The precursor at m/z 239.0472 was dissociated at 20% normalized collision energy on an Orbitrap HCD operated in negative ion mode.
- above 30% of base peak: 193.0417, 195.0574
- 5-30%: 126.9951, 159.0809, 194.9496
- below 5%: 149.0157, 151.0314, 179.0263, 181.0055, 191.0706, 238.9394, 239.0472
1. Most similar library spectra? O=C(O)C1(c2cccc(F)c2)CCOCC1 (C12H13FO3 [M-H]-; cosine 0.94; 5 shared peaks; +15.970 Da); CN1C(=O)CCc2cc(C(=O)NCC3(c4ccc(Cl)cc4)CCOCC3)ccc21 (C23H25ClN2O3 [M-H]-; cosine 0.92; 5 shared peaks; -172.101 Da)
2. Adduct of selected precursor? [M-H]-
3. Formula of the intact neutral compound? C12H13ClO3
4. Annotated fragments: 195.0574 C11H12ClO-; 193.0417 C11H10ClO-; 191.0706 C11H11O3-; 179.0263 C10H8ClO-; 159.0809 C11H11O-
5. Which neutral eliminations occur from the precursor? CO2 (carbon dioxide) to 195.0574, CH2O2 (formic acid (or H2O + CO)) to 193.0417
6. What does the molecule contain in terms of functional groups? carboxylic acid; benzene ring; aryl chloride
7. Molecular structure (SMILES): O=C(O)C1(c2ccc(Cl)cc2)CCOCC1
